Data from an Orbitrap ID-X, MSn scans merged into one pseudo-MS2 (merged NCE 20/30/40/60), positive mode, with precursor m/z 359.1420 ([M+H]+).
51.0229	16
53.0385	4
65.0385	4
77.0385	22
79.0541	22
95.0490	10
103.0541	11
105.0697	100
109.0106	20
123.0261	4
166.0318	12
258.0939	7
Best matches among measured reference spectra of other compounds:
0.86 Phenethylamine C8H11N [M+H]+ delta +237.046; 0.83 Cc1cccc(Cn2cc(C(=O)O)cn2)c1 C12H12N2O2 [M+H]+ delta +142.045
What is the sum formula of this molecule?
C19H22N2O3S
The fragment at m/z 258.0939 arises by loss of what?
C4H7NO2
Which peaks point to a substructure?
77.0385 = phenyl
What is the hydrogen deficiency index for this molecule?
10
Please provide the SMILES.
COCCN1C(=O)CN(Cc2ccc(C)cc2)C(=O)C1c1cccs1
Which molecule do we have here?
4-(2-METHOXYETHYL)-1-[(4-METHYLPHENYL)METHYL]-3-(THIOPHEN-2-YL)PIPERAZINE-2,5-DIONE
